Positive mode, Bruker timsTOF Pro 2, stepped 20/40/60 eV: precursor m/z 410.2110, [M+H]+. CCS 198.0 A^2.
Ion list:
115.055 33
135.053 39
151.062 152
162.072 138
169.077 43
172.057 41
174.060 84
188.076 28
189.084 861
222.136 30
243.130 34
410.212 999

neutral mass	409.2026
formula	C21H24FN7O
smiles	CC1(C)Cc2c(cnn2-c2ccccc2F)CN(C(=O)c2nc3n(n2)CCCN3)C1
